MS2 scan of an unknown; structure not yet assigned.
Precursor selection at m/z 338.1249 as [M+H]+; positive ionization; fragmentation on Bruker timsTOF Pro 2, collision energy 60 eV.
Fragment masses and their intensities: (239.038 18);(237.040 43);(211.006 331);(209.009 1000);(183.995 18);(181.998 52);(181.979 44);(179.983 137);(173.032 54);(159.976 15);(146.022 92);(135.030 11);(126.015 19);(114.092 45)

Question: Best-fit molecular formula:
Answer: C14H19ClF3N3O
Question: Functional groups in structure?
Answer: alcohol, tertiary amine, aniline nitrogen, pyridine, piperidine, trifluoromethyl, aryl chloride
Question: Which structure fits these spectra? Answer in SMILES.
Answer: OC1CCN(CCCNc2ncc(C(F)(F)F)cc2Cl)CC1
Question: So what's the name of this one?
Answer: 1-(3-{[3-chloro-5-(trifluoromethyl)pyridin-2-yl]amino}propyl)piperidin-4-ol
